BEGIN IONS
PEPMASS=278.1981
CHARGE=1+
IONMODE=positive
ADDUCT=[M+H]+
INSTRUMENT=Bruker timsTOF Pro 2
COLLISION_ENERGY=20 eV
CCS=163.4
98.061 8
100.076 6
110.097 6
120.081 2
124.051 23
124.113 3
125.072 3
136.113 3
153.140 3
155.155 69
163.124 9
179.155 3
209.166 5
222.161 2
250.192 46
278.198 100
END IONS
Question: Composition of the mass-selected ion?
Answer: C14H24N5O+
Question: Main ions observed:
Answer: 163.124 C10H15N2+, 155.155 C9H19N2+, 153.140 C9H17N2+, 124.051 C5H6N3O+, 110.097 C7H12N+, 100.076 C5H10NO+, 98.061 C5H8NO+
Question: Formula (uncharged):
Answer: C14H23N5O
Question: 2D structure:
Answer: CN1CCCC2CN(C(=O)Cc3cnnn3C)CCC21
